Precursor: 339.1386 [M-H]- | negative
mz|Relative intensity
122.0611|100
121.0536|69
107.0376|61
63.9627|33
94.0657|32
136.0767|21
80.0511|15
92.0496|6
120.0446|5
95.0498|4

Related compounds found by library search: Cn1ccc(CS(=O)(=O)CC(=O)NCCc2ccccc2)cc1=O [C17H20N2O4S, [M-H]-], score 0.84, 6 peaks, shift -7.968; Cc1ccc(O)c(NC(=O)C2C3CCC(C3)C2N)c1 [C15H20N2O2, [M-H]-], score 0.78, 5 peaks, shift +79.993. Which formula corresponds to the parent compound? C16H24N2O4S. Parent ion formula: C16H23N2O4S-. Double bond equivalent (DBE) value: 6. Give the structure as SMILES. Cn1ccc(CS(=O)(=O)CC(=O)NCC2CCCCC2)cc1=O. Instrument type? Bruker timsTOF Pro 2. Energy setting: 60 eV. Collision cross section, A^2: 182.8.
